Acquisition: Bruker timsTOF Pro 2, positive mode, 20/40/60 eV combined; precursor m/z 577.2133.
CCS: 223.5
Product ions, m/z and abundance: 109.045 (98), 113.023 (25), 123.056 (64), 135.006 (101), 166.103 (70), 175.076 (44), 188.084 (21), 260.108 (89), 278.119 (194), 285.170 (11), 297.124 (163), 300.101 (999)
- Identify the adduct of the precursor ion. [2M+Na]+
- Exact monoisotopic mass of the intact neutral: 277.1114
- So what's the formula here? C15H16FNO3
- Any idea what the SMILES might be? C(c1cccc(F)c1)N(C(=O)C1CC1C(=O)O)C1CC1
